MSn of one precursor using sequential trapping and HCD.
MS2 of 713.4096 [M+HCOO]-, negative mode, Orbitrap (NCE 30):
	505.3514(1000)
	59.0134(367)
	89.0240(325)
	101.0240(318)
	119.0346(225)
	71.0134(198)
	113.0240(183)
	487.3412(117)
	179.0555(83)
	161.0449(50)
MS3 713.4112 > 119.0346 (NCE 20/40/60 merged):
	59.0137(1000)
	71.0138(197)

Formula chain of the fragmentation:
C37H61O13- -(C33H54O9)-> C4H7O4-
Elemental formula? C36H60O11. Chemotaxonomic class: Terpene glycosides. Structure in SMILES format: C(O)C1OC(OC(=O)C2(C)C(O)CC(O)C34CC35CCC3(C)C(C(C)CCC(O)C(C)(C)O)CCC3(C)C5CCC24)C(O)C(O)C1O.
